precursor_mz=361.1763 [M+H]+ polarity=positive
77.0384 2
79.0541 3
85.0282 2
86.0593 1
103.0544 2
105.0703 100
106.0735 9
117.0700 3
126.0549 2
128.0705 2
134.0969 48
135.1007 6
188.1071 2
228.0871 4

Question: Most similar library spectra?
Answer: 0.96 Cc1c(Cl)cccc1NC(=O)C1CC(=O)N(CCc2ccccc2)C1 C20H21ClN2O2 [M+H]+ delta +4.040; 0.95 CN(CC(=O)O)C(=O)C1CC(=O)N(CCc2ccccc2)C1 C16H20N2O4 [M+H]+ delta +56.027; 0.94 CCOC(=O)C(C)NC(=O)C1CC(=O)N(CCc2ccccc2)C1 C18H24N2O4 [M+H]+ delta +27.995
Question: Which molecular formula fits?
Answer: C19H24N2O5
Question: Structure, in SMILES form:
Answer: C1(C(=O)N2CCOC(CC(=O)O)C2)CC(=O)N(CCc2ccccc2)C1
Question: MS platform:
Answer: Bruker timsTOF Pro 2
Question: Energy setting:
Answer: 40 eV
Question: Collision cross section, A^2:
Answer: 182.6
